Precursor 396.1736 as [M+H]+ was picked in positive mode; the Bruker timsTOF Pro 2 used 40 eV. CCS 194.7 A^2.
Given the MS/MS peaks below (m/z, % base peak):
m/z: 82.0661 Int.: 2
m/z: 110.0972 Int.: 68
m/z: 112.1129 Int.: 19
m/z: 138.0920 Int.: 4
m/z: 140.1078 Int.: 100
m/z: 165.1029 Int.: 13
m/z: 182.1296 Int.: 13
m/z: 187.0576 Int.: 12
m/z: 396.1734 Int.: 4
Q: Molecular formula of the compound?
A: C19H23F2N3O4
Q: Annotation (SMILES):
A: COc1ccc(Cc2nc(C3CN4CCCCC4CO3)no2)cc1OC(F)F
Q: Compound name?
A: 5-{[3-(difluoromethoxy)-4-methoxyphenyl]methyl}-3-{octahydropyrido[2,1-c][1,4]oxazin-3-yl}-1,2,4-oxadiazole
